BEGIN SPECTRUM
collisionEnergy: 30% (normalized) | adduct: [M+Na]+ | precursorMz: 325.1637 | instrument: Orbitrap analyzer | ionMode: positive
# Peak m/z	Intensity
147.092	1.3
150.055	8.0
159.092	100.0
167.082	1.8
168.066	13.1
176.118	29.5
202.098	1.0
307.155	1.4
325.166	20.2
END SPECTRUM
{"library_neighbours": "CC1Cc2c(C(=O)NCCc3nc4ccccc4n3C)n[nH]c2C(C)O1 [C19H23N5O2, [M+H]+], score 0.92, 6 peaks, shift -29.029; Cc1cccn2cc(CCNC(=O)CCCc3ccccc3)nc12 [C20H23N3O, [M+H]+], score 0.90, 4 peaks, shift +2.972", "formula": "C16H22N4O2", "fragments": "176.118 C10H14N3+; 159.092 C10H11N2+"}
